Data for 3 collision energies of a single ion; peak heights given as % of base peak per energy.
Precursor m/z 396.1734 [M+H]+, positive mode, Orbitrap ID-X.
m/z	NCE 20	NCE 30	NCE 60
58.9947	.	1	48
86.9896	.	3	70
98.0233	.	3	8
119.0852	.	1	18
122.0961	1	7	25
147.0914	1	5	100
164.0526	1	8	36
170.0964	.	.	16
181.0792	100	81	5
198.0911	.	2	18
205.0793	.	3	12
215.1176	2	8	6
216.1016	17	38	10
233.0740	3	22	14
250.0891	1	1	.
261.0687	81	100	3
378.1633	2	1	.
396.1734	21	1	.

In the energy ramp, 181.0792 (C9H13N2S+) starts as the base peak and 147.0914 (C9H11N2+) ends as it.
FRAGMENTS: 261.0687 C13H13N2O2S+; 233.0740 C12H13N2OS+; 216.1016 C13H14NO2+; 205.0793 C11H13N2S+; 198.0911 C13H12NO+; 181.0792 C9H13N2S+; 170.0964 C12H12N+; 164.0526 C9H10NS+
FORMULA: C22H25N3O2S
SMILES: Cc1cc(C)c(NC(=O)CC2SC(Nc3ccc(C)c(C)c3)=NC2=O)c(C)c1
